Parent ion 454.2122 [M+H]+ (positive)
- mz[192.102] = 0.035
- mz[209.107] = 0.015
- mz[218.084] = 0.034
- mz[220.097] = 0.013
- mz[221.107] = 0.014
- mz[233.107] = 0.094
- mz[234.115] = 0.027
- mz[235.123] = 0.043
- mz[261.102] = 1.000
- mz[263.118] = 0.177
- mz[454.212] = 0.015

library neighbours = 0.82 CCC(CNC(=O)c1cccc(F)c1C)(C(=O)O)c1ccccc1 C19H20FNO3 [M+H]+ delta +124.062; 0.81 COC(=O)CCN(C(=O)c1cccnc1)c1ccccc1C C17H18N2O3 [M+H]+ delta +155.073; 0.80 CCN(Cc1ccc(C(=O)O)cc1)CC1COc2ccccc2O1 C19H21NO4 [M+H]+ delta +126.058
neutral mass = 453.2052
formula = C28H27N3O3
fragments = 263.118 C17H15N2O+, 261.102 C17H13N2O+, 235.123 C16H15N2+, 233.107 C16H13N2+, 192.102 C11H14NO2+
class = Pyrroles / Substituted pyrroles
groups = amide; methoxy; benzene ring; pyridine
name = SIS3 free base
smiles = COc1cc2c(cc1OC)CN(C(=O)C=Cc1c(-c3ccccc3)n(C)c3ncccc13)CC2
instrument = Orbitrap ID-X
collision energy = 45% (normalized)
